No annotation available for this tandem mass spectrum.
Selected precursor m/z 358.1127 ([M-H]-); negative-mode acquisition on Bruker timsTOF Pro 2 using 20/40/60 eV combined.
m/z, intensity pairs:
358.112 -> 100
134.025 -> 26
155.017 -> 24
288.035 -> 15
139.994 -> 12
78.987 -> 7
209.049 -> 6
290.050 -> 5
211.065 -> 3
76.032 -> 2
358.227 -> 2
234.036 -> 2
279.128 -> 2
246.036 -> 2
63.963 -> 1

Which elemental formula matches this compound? C19H21NO4S. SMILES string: CS(=O)(=O)c1ccc(C(=O)Nc2cccc(OC3CCCC3)c2)cc1. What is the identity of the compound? N-[3-(cyclopentyloxy)phenyl]-4-methanesulfonylbenzamide.
